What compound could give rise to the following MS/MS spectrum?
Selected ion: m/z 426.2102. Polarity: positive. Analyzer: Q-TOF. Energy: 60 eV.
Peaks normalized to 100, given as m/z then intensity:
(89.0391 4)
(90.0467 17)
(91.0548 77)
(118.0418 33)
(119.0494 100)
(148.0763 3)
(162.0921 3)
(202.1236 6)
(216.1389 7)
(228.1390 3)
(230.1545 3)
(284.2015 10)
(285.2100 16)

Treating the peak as [M+H]+ leaves a neutral of 426.2102 - 1.0073 = 425.2029 Da.
Of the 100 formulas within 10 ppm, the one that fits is C25H31NO3S (+1.1 ppm, RDBE 11).
Interpretation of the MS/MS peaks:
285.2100 C19H27NO+, loss of C6H5O2S
284.2015 C19H26NO+, loss of C6H6O2S
216.1389 C14H18NO+, loss of C11H14O2S
202.1236 C13H16NO+, loss of C12H16O2S
119.0494 C8H7O+, loss of C17H25NO2S
118.0418 C8H6O+, loss of C17H26NO2S
91.0548 C7H7+, loss of C18H25NO3S; benzyl/tropylium
90.0467 C7H6+, loss of C18H26NO3S
89.0391 C7H5+, loss of C18H27NO3S
Annotated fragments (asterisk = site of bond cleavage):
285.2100 *Cc1cccc(C(=O)N2CCCC3(CCCCCC3)C2)c1
284.2015 *Cc1cccc(C(=O)N2CCCC3(CCCCCC3)C2)c1
119.0494 *Cc1cccc(C(*)=O)c1
118.0418 *Cc1cccc(C(*)=O)c1
It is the C25H31NO3S compound drawn as C(c1cccc(C(=O)N2CCCC3(CCCCCC3)C2)c1)S(=O)(=O)c1ccccc1.
